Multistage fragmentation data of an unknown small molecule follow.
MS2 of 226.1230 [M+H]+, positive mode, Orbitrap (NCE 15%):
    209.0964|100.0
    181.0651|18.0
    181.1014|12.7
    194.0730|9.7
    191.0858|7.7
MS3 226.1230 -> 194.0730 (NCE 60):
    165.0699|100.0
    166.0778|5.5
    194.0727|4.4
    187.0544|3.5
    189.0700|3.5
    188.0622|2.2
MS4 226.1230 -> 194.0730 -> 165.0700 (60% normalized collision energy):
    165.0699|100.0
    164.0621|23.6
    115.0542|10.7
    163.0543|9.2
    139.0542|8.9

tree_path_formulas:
C15H16NO+ -(CH6N)-> C14H10O+ -(CHO)-> C13H9+
{"formula": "C15H15NO", "smiles": "NC1CC1c1ccc(-c2cccc(O)c2)cc1", "name": "OG-L002"}
